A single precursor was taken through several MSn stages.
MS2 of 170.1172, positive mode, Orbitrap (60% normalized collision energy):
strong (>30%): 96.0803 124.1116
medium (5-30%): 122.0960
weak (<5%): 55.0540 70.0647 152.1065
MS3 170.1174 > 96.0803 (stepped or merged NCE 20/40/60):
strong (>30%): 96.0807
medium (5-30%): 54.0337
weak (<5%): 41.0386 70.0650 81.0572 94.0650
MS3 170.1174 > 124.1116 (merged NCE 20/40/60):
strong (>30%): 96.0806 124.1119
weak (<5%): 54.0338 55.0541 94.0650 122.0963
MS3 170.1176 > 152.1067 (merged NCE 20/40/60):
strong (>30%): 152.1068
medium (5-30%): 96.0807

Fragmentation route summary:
C9H16NO2+ -(C3H6O2)-> C6H10N+
C9H16NO2+ -(CH2O2)-> C8H14N+
C9H16NO2+ -(H2O)-> C9H14NO+
Q: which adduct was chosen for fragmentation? [M+H]+
Which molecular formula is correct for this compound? C9H15NO2
Any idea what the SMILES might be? O=C(O)C1CCCC2CCCN21
